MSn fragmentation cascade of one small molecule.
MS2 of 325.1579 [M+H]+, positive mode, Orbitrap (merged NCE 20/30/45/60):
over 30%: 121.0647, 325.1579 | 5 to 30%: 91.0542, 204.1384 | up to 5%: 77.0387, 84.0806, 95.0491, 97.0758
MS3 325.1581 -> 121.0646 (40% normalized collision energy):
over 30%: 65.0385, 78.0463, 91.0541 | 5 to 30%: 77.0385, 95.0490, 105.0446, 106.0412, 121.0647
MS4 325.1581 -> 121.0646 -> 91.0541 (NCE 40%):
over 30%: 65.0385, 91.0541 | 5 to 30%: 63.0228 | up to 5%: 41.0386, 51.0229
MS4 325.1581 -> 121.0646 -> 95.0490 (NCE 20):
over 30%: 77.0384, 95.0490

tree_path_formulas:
C16H25N2O3S+ -(C8H16N2O2S)-> C8H9O+ -(CH2O)-> C7H7+
C16H25N2O3S+ -(C8H16N2O2S)-> C8H9O+ -(C2H2)-> C6H7O+
FORMULA	C16H24N2O3S
SMILES	COc1cccc(CN2CCCC(NS(=O)(=O)C3CC3)C2)c1
